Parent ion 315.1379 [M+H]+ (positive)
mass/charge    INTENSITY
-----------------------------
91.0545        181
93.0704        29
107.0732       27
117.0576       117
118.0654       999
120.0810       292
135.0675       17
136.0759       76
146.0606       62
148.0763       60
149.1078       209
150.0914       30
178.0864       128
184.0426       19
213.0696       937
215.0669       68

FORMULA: C14H22N2O4S
SMILES: COC(=O)CNc1cc(S(=O)(=O)N(C)C(C)C)ccc1C
INSTRUMENT: Bruker timsTOF Pro 2
COLLISION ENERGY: 40 eV
CCS: 165.7
